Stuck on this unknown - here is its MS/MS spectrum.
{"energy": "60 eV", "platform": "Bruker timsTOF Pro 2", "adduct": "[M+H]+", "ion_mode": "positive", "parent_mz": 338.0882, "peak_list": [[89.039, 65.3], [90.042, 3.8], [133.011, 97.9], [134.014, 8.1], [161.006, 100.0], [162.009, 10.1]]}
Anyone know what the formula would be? C16H19NO3S2. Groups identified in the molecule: amide, benzene ring, thiophene. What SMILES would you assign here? CS(=O)(=O)C1CCCN(C(=O)c2cc3ccccc3s2)CC1.
